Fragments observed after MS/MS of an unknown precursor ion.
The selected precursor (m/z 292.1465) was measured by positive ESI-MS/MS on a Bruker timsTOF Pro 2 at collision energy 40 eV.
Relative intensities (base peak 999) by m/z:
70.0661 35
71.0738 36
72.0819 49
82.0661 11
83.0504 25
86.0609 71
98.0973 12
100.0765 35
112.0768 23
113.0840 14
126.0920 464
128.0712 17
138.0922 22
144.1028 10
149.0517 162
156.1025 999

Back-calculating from [M+H]+, 292.1465 - 1.0073 yields a neutral mass of 291.1392 Da.
19 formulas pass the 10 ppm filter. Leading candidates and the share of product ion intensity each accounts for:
C12H19F2N3O3 -0.8 ppm, 88%
C16H22NO2P +1.4 ppm, 96%
C15H18FN3O2 +3.2 ppm, 96%
C10H21N5O3S +9.3 ppm, 96%
Explained-intensity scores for C15H18FN3O2 and C16H22NO2P are indistinguishable; the molecular formula is C15H18FN3O2 (+3.2 ppm, RDBE 8).
Fragments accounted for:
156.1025 C8H14NO2+, loss of C7H5FN2
149.0517 C8H6FN2+, loss of C7H13NO2
126.0920 C7H12NO+, loss of C8H7FN2O
100.0765 C5H10NO+, loss of C10H9FN2O; methylene-morpholinium
86.0609 C4H8NO+, loss of C11H11FN2O
72.0819 C4H10N+, loss of C11H9FN2O2
71.0738 C4H9N+, loss of C11H10FN2O2
70.0661 C4H8N+, loss of C11H11FN2O2
Substructures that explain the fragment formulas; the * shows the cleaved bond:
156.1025 *CN1CCOC2(CCOC2)C1
149.0517 *Cc1nc2c(F)cccc2[nH]1
Everything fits C12(CCOC1)CN(Cc1nc3c(F)cccc3[nH]1)CCO2, a C15H18FN3O2 molecule.
